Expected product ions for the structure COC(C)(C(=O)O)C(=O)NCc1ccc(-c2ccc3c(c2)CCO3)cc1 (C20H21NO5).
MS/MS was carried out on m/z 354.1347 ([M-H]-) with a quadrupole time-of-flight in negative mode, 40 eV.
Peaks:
[{195.0828, 100},{266.1204, 14},{86.0241, 13},{250.0891, 13},{224.1064, 11},{310.1503, 11},{276.1170, 11},{221.0821, 10},{294.1304, 9},{295.1156, 9}]
Collision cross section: 201.9
